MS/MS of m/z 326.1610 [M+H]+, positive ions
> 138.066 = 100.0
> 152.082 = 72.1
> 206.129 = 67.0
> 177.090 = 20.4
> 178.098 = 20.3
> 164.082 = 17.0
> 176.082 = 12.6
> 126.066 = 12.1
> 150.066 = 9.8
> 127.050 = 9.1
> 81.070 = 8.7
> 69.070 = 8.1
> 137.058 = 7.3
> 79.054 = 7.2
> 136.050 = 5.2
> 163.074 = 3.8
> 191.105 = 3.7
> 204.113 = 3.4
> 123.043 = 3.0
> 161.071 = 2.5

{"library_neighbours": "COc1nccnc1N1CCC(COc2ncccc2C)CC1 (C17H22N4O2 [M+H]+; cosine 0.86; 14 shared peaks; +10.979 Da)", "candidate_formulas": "C17H19N5O2 (-0.5 ppm), C12H19F4N5O (+3.5 ppm), C16H23NO6 (+3.6 ppm), C14H25F2NO3S (+4.3 ppm); 15 CHNOPSFCl formulas within 5 ppm", "formula": "C17H19N5O2", "smiles": "c1cc(C#N)cc(OCC2CCN(c3ncc(OC)cn3)CC2)n1", "name": "2-{[1-(5-methoxypyrimidin-2-yl)piperidin-4-yl]methoxy}pyridine-4-carbonitrile", "instrument": "Orbitrap ID-X", "collision_energy": "NCE 60%"}
